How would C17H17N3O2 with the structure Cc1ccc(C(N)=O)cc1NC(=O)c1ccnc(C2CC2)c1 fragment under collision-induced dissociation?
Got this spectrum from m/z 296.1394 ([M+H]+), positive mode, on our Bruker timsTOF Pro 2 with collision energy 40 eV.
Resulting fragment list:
S (over 30%): m/z 91.055; 118.066; 119.073; 146.061; 235.087; 251.119; 279.114
M (5 to 30%): m/z 117.058
CCS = 167.6
